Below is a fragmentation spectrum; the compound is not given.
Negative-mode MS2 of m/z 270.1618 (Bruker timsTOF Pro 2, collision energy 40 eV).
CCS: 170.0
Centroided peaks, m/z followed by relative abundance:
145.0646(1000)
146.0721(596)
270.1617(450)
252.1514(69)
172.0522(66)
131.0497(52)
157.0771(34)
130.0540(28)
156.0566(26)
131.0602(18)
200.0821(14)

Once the [M-H]- adduct is accounted for, M = 270.1618 + 1.0073 = 271.1691 Da.
Filtering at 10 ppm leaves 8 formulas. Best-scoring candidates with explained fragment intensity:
C8H23ClFN7 +1.2 ppm, 3%
C13H22FN3O2 -1.9 ppm, 0%
C16H21N3O +2.3 ppm, 61%
C11H21F4N3 +7.1 ppm, 56%
C9H18FN9 +8.0 ppm, 58%
Note: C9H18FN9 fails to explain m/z 252.1514, but C16H21N3O accounts for it as C16H18N3-.
Formula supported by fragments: C16H21N3O, +2.3 ppm, RDBE 8.
Diagnostic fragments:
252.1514 C16H18N3-, loss of water (H2O)
172.0522 C9H6N3O-, loss of C7H14
146.0721 C8H8N3-, loss of C8H12O
Pretty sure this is Cc1nc2cc(NC(=O)CCC3CCCC3)ccc2[nH]1 - formula checks out as C16H21N3O.
